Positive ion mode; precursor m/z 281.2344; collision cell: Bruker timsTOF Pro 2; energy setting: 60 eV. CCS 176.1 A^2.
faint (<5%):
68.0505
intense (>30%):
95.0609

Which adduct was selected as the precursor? [M+H]+
Exact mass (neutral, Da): 280.2263
Based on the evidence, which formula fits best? C15H28N4O
Main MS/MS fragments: 95.0609 C5H7N2+
Rings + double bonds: 4
Anyone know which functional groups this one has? alcohol, tertiary amine, piperazine, pyrazole
Q: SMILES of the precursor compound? Cn1cc(CN2CCN(CC(O)C(C)(C)C)CC2)cn1
